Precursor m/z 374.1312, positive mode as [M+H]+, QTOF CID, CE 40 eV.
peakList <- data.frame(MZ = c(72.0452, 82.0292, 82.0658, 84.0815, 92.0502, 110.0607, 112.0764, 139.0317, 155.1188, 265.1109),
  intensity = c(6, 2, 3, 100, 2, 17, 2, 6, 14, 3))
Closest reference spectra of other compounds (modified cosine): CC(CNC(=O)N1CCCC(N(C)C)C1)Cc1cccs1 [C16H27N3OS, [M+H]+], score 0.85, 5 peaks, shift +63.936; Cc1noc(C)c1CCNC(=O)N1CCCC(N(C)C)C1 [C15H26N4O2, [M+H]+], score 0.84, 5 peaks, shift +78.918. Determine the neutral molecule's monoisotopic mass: 373.1227. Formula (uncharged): C16H24ClN3O3S. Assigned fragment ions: 155.1188 C8H15N2O+; 110.0607 C6H8NO+; 84.0815 C5H10N+. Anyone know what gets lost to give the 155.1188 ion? C8H10ClNO2S. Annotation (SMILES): CN(C)S(=O)(=O)C1CCCN(C(=O)NCCc2cccc(Cl)c2)C1.
